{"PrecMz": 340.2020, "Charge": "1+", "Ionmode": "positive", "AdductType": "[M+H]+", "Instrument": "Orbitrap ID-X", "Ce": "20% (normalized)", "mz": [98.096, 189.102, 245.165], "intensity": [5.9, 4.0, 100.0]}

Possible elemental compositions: C20H25N3O2 (+0.1 ppm), C15H26ClN7 (+2.7 ppm), C14H31Cl2N5 (-2.7 ppm), C17H26FN3O3 (-3.2 ppm), C13H22FN9O (+4.7 ppm); 14 CHNOPSFCl formulas within 5 ppm. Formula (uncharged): C20H25N3O2. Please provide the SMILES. Cc1cc(C)cc(NC(=O)N2CCCC(COc3ccncc3)C2)c1.
